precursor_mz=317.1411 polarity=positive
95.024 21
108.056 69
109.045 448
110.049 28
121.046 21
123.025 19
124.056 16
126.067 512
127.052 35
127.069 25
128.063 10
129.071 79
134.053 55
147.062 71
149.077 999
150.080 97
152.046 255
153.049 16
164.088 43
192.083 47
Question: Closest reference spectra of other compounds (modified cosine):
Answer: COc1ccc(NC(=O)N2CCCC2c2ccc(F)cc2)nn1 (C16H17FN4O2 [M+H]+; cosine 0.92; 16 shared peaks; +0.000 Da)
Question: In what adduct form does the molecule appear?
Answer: [M+H]+
Question: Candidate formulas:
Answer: C16H17FN4O2 (+0.9 ppm), C15H22ClFN2O2 (-4.9 ppm), C15H21FO6 (+5.1 ppm), C12H25FO6S (-5.6 ppm), C16H22F2O2S (+9.4 ppm); 47 CHNOPSFCl formulas within 10 ppm
Question: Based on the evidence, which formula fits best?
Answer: C16H17FN4O2
Question: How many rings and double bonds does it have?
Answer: 10
Question: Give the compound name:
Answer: 2-(4-fluorophenyl)-N-(2-methoxypyrimidin-4-yl)pyrrolidine-1-carboxamide
Question: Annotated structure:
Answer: COc1nccc(NC(=O)N2CCCC2c2ccc(F)cc2)n1
Question: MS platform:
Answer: Bruker timsTOF Pro 2
Question: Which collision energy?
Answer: 40 eV
Question: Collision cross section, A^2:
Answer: 170.5
